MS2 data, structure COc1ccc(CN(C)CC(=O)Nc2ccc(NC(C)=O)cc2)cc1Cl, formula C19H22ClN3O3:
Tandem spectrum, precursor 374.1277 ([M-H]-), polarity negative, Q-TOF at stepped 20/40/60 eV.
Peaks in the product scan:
Dominant: m/z 374.128 [C19H21ClN3O3-]	149.072 [C8H9N2O-]
Intermediate: m/z 106.053 [C6H6N2-]	168.022 [C8H7ClNO-]
Minor: m/z 189.067 [C10H9N2O2-]	133.040 [C7H5N2O-]	140.003
Ion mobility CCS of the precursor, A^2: 201.9
